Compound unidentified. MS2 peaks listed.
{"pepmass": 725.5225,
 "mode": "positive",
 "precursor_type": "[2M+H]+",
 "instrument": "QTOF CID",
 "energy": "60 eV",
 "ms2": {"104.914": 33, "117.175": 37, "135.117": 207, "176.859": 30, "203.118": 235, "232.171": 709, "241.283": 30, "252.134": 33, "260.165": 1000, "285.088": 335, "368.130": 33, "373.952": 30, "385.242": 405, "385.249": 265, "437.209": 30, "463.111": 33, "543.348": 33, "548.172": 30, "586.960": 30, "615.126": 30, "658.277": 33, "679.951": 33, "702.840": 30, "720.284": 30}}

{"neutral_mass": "362.2569", "precursor_ion": "C42H69N4O6+", "fragments": "260.165 C16H22NO2+, 232.171 C15H22NO+, 203.118 C12H15N2O+, 135.117 C10H15+", "formula": "C21H34N2O3", "rdbe": "6", "groups": "amide; methoxy; pyrrolidine", "smiles": "O=C(NC(CC)COC)C1CCCN1C(=O)C12CC3CC(CC(C3)C1)C2", "name": "1-(adamantane-1-carbonyl)-N-(1-methoxybutan-2-yl)pyrrolidine-2-carboxamide"}
